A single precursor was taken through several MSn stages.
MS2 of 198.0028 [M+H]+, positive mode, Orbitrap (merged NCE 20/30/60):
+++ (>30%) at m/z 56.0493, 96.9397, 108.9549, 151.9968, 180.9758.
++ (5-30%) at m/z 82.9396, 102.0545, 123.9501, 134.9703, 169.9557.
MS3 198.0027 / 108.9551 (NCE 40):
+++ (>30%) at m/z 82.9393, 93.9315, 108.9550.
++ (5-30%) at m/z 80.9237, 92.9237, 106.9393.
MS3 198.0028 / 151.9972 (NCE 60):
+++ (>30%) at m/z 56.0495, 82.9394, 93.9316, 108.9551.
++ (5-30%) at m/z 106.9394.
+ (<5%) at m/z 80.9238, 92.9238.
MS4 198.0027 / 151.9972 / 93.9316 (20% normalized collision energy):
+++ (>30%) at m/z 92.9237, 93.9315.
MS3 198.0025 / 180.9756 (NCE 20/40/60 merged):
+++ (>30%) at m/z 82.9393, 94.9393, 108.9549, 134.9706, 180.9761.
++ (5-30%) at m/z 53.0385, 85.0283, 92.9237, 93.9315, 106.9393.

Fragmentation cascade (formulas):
C5H12NO2Se+, minus C3H7NO2 gives C2H5Se+
C5H12NO2Se+, minus CH2O2 gives C4H10NSe+, minus C3H8N gives CH2Se+
C5H12NO2Se+, minus H3N gives C5H9O2Se+
Q: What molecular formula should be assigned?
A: C5H11NO2Se
Q: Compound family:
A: Organic acids and derivatives > Carboxylic acids and derivatives > Amino acids, peptides, and analogues
Q: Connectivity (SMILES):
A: C[Se]CCC(N)C(=O)O
Q: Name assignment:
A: L-selenomethionine
Q: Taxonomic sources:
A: Homo sapiens, Allium sativum
